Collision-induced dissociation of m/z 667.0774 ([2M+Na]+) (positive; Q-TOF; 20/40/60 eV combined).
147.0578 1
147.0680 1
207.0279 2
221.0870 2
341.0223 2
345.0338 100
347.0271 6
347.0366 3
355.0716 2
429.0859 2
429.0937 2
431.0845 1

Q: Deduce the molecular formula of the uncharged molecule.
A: C14H14N2O3S2
Q: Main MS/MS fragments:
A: 345.0338 C14H14N2NaO3S2+
Q: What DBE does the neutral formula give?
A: 9
Q: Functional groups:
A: carboxylic acid, amide, piperidine, thiophene, thiazole
Q: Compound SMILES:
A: O=C(O)C1CCN(C(=O)c2csc(-c3cccs3)n2)CC1
